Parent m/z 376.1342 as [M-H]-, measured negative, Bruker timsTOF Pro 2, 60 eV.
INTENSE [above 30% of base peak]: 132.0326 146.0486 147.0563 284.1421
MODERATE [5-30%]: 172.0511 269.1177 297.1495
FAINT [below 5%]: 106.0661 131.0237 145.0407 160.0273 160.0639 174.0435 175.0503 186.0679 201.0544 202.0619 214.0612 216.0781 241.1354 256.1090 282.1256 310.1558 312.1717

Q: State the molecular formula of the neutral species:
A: C18H23N3O4S
Q: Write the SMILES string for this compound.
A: Cn1c(=O)[nH]c2ccc(C(=O)N3CCS(=O)(=O)C4(CCCCC4)C3)cc21
